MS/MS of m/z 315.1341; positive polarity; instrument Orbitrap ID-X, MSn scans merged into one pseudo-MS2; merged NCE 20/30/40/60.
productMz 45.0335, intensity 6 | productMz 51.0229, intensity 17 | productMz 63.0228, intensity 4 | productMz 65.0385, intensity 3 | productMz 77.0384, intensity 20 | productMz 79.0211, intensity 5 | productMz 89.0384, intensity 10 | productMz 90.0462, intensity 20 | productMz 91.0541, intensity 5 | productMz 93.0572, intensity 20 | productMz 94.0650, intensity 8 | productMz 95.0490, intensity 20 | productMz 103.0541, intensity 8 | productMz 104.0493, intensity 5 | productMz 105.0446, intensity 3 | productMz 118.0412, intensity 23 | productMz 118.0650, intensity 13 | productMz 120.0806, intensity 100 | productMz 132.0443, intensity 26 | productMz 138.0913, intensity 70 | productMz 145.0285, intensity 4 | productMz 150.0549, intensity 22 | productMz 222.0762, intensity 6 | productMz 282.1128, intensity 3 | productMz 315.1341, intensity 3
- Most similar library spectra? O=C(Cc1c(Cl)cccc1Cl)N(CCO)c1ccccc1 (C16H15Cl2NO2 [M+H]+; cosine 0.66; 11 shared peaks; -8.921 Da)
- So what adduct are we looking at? [M+H]+
- Neutral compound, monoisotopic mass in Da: 314.1267
- what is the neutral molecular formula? C17H18N2O4
- Which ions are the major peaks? 150.0549 C8H8NO2+, 138.0913 C8H12NO+, 132.0443 C8H6NO+, 120.0806 C8H10N+, 118.0412 C8H6O+
- Diagnostic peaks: 77.0384 = phenyl
- Annotated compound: HPOB
- Identify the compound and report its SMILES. N(CCO)(C(=O)Cc1ccc(C(=O)NO)cc1)c1ccccc1
